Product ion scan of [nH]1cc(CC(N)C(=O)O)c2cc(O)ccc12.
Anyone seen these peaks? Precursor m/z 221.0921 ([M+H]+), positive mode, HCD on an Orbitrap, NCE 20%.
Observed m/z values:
S [>30%] | 204.0657; 162.0551
M [5-30%] | 160.0758
W [<5%] | 175.0869; 186.0552
